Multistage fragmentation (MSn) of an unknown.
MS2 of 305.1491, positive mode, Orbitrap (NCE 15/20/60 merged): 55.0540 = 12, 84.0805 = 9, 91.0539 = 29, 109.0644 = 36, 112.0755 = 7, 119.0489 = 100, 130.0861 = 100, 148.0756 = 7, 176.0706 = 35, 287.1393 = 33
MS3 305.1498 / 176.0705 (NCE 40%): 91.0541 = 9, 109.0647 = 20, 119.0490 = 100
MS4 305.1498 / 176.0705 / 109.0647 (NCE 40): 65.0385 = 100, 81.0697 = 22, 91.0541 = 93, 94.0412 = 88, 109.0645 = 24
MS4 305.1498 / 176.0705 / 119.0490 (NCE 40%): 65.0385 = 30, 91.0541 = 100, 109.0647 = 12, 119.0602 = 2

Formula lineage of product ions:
C16H21N2O4+, minus C6H11NO2 gives C10H10NO2+, minus C3HNO gives C7H9O+
C16H21N2O4+, minus C6H11NO2 gives C10H10NO2+, minus C2H3NO gives C8H7O+
Adduct	[M+H]+
Formula	C16H20N2O4
Smiles	Cc1cccc(C(=O)NCC(=O)NCC2(C(=O)O)CCC2)c1
